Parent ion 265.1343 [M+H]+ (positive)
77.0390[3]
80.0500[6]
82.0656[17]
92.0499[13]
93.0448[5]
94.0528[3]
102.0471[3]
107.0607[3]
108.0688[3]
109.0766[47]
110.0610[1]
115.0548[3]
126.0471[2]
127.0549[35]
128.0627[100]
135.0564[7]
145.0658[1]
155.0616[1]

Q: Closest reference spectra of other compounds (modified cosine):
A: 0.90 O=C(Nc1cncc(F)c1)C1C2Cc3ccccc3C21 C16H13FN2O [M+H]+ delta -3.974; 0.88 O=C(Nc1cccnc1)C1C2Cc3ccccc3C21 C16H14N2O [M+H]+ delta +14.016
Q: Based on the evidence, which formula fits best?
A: C17H16N2O
Q: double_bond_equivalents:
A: 11
Q: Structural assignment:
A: C(=O)(Nc1cncc(C)c1)C1C2Cc3ccccc3C21
Q: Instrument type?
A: Bruker timsTOF Pro 2
Q: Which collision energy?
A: 60 eV
Q: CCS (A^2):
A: 172.8
